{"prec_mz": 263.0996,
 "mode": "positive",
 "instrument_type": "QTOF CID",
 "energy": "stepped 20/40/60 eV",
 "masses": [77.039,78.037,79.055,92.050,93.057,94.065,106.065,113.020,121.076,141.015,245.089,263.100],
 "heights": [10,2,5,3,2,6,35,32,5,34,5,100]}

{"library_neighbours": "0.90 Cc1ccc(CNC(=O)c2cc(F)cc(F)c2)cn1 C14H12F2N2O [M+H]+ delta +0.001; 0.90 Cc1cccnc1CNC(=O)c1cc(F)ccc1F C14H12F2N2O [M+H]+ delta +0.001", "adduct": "[M+H]+", "formula": "C14H12F2N2O", "smiles": "Cc1ccc(CNC(=O)c2ccc(F)c(F)c2)cn1"}
